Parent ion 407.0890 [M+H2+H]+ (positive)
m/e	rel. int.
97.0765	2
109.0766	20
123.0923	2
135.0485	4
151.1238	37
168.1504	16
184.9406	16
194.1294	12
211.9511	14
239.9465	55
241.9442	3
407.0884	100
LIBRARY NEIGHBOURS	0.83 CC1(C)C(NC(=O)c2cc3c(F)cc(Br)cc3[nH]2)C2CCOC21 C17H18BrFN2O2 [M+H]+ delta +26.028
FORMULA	C18H18BrFN4O
FRAGMENTS	239.9465 C9H4BrFNO+; 211.9511 C8H4BrFN+; 109.0766 C6H9N2+
SMILES	Cc1nn(C)cc1C1CCCN1C(=O)c1cc2c(F)cc(Br)cc2[nH]1
INSTRUMENT	Bruker timsTOF Pro 2
COLLISION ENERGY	stepped 20/40/60 eV
